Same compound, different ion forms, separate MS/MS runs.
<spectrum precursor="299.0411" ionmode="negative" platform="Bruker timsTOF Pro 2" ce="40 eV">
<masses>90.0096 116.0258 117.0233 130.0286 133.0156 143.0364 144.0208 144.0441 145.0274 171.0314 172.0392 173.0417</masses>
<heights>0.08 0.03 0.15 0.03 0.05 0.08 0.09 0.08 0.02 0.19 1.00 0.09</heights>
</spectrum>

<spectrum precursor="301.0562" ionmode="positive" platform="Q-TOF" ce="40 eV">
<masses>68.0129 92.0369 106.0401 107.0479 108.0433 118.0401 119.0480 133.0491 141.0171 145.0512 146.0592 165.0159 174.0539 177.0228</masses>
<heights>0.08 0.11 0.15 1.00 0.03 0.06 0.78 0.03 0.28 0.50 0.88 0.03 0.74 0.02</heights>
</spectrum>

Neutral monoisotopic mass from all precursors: 300.0484 from 299.0411 as [M-H]-; 300.0489 from 301.0562 as [M+H]+.
Q: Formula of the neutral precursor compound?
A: C14H9FN4OS
Q: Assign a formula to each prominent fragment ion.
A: from the [M-H]- precursor, 172.0392 C8H4N4O-, 171.0314 C8H3N4O-, 144.0208 C7H2N3O-, 143.0364 C7H3N4-, 116.0258 C6H2N3-
Q: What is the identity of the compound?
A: 5-{[(2-fluorophenyl)sulfanyl]methyl}-7-hydroxypyrazolo[1,5-a]pyrimidine-3-carbonitrile
Q: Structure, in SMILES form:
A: N#Cc1cnn2c(O)cc(CSc3ccccc3F)nc12
